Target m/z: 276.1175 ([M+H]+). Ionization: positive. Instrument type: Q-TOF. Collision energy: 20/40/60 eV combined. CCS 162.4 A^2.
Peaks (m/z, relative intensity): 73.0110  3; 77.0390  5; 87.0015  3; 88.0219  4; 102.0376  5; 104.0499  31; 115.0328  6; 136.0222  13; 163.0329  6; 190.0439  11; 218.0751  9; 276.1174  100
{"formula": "C14H17N3OS", "smiles": "CC1CN(c2nc(-c3ccccc3)ns2)CCCO1"}
